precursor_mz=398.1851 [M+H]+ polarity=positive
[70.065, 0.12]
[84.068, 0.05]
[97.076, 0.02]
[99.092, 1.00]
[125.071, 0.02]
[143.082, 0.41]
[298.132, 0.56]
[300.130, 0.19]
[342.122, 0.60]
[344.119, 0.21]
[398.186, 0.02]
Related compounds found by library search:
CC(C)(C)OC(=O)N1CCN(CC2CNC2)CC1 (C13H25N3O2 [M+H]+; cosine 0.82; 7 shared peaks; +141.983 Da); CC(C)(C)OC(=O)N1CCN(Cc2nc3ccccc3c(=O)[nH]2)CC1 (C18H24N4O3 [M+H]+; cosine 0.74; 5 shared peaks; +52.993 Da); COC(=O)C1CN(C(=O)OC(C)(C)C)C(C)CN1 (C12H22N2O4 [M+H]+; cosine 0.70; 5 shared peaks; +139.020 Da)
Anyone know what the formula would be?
C19H28ClN3O4
Give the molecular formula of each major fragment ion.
342.122 C15H21ClN3O4+; 298.132 C14H21ClN3O2+; 143.082 C6H11N2O2+; 99.092 C5H11N2+; 70.065 C4H8N+
Structure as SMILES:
CC(C)(C)OC(=O)N1CCN(CC(=O)NCCOc2ccc(Cl)cc2)CC1
Molecule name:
tert-butyl 4-({[2-(4-chlorophenoxy)ethyl]carbamoyl}methyl)piperazine-1-carboxylate
Instrument:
Bruker timsTOF Pro 2
Energy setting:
stepped 20/40/60 eV
Collision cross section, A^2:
201.8
